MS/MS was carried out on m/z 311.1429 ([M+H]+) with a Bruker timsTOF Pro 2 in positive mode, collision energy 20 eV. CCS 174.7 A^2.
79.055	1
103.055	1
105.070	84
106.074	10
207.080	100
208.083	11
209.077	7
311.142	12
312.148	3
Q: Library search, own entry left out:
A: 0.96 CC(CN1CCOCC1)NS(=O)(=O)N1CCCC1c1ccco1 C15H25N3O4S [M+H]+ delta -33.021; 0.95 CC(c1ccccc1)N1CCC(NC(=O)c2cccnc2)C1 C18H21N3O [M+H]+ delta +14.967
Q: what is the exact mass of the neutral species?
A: 310.1351
Q: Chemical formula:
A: C15H22N2O3S
Q: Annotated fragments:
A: 105.070 C8H9+
Q: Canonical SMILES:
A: c1cccc(C(C)N(C)CC(=O)NC2CCS(=O)(=O)C2)c1
